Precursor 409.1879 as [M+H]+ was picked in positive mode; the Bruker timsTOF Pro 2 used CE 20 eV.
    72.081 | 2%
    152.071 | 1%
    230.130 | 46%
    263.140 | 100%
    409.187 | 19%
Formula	C22H24N4O4
Precursor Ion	C22H25N4O4+
Fragments	263.140 C14H19N2O3+; 230.130 C13H16N3O+
Smiles	CCN(CC(=O)Nc1ccc2c(c1)OCCO2)C(C)C(=O)Nc1ccc(C#N)cc1
